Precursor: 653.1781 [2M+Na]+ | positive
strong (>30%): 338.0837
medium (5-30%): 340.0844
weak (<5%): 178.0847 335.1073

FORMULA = C14H18FNO4S
RDBE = 6
SMILES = CC(C(=O)N(C)C1CC(O)C1)S(=O)(=O)c1ccc(F)cc1
INSTRUMENT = Bruker timsTOF Pro 2
COLLISION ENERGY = 20/40/60 eV combined
CCS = 249.1
